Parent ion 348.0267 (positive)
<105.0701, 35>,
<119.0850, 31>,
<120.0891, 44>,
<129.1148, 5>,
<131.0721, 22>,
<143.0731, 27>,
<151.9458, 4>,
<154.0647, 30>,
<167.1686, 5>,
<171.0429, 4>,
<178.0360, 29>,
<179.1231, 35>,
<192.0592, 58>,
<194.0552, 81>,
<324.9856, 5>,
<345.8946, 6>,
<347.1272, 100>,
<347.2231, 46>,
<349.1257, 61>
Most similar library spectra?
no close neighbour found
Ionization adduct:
[M+H]+
What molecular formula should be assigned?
C13H18BrNO3S
double_bond_equivalents:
5
Output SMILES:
COc1ccc(Br)c(S(=O)(=O)NCC2(C)CCC2)c1
MS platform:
Bruker timsTOF Pro 2
Energy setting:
20/40/60 eV combined
Collision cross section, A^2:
184.7
